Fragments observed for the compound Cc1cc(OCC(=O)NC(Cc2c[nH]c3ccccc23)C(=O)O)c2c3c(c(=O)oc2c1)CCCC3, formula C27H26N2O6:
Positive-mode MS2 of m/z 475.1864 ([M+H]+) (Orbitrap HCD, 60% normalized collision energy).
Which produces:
intense (> 30 %): 130.0651	144.0807	146.0600	170.0600	243.1014
moderate (5–30 %): 118.0650	132.0807	142.0651	143.0729	154.0650	156.0807	157.0759	158.0838	159.0917	171.0918	188.0706	215.0702	215.1067	230.0936	231.1016
